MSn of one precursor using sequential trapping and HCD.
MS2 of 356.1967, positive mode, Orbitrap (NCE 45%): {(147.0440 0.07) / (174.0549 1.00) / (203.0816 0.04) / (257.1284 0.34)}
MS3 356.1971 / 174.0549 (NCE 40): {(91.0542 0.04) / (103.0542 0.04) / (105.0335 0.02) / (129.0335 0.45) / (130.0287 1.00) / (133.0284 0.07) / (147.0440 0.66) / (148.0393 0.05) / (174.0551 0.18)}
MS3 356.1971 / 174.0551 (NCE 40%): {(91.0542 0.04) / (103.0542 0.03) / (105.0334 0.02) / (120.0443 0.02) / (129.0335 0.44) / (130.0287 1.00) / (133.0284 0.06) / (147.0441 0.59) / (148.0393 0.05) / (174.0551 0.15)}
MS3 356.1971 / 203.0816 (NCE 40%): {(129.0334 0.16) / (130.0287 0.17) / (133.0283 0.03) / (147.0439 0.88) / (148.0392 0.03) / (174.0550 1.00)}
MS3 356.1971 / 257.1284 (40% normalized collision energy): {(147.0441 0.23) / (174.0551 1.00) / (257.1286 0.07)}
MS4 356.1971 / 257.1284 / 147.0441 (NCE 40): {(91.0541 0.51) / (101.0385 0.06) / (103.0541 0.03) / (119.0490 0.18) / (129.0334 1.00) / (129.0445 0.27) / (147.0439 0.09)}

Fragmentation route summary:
C20H26N3O3+, minus C10H18N2O gives C10H8NO2+
C20H26N3O3+, minus C10H18N2O gives C10H8NO2+
C20H26N3O3+, minus C9H15NO gives C11H11N2O2+
C20H26N3O3+, minus C5H9NO gives C15H17N2O2+
Adduct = [M+H]+
Formula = C20H25N3O3
Smiles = N1(CCN2CCCC(N3CCCCC3=O)C2)C(=O)c2ccccc2C1=O
